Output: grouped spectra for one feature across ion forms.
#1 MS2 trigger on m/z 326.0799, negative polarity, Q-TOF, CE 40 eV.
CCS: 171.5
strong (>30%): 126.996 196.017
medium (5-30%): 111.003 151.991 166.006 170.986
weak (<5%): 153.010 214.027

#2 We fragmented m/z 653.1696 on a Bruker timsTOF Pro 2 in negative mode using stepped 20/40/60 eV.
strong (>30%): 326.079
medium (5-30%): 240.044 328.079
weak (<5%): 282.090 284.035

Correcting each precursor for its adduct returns 327.0872 from 326.0799 as [M-H]-; 327.0884 from 653.1696 as [2M-H]-.
- What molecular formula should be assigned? C15H18ClNO5
- MS2 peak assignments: from the [2M-H]- precursor, 326.079 C15H17ClNO5-
- Any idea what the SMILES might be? CC(C)Oc1ccc(Cl)cc1C(=O)N1CCOC(C(=O)O)C1
